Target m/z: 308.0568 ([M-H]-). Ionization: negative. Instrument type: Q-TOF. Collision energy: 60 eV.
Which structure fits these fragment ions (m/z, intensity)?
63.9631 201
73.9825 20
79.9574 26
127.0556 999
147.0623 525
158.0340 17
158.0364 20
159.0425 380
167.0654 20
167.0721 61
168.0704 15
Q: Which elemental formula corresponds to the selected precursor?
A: C12H13F3NO3S-
Q: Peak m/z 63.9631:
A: O2S-
Q: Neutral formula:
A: C12H14F3NO3S
Q: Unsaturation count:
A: 5
Q: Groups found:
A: amide, benzene ring, trifluoromethyl
Q: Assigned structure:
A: CNC(=O)C(C)S(=O)(=O)Cc1cccc(C(F)(F)F)c1
